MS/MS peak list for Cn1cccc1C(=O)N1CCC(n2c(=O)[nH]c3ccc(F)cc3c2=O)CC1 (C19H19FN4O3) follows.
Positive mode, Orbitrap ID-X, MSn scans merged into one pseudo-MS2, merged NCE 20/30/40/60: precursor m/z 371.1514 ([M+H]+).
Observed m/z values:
51.023 21
53.039 634
80.049 282
96.044 21
108.044 999
164.014 44
181.041 21
290.094 63
371.152 25
